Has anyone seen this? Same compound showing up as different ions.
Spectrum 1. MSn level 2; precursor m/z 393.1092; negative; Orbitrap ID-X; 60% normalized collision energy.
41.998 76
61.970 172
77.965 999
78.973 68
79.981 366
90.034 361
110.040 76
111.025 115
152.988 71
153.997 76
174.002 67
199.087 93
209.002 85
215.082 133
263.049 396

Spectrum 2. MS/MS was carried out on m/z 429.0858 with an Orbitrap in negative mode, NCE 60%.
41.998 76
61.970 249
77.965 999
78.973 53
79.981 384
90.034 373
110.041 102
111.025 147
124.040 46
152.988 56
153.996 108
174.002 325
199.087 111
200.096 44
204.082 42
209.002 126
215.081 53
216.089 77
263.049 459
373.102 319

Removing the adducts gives 394.1165 from 393.1092 as [M-H]-, 394.1164 from 429.0858 as [M+Cl]-.
Anyone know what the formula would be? C19H20F2N2O3S. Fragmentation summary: from the [M+Cl]- precursor, 373.102 C19H18FN2O3S-, 263.049 C12H11N2O3S-, 90.034 C6H4N-, 79.981 H2NO2S-, 77.965 NO2S-. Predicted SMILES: NS(=O)(=O)c1cc(C(=O)N2CCCCC2Cc2ccc(F)cc2)ccc1F.
